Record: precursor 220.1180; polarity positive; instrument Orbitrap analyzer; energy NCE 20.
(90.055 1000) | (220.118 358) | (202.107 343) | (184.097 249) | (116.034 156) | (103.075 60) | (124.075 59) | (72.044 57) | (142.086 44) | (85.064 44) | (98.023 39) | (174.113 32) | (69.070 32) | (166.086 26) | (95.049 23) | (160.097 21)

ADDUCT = [M+H]+
CANDIDATE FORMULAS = C5H13F4N5 (+0.1 ppm), C9H17NO5 (+0.2 ppm), C10H21NS2 (-3.7 ppm)
FORMULA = C9H17NO5
FRAGMENTS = 202.107 C9H16NO4+; 184.097 C9H14NO3+; 142.086 C7H12NO2+; 124.075 C7H10NO+; 116.034 C4H6NO3+; 103.075 C5H11O2+; 90.055 C3H8NO2+; 72.044 C3H6NO+
CLASS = Organic oxygen compounds > Organooxygen compounds > Alcohols and polyols
NP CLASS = Amino acids and Peptides > Small peptides
GROUPS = carboxylic acid, amide, alcohol
NAME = pantothenic acid
SMILES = CC(C)(CO)C(O)C(=O)NCCC(=O)O
REPORTED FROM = Caenorhabditis elegans
